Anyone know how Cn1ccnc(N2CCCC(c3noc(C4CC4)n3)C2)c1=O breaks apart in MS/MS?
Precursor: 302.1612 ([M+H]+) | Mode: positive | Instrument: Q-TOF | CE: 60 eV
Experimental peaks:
30-100%: 83.061 105.045 109.040 111.056 150.067 162.067 164.082 189.078. 5-30%: 80.050 81.045 92.049 93.045 96.056 120.056 125.059 126.067 132.056 136.051 138.067 161.083.
Collision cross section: 168.7
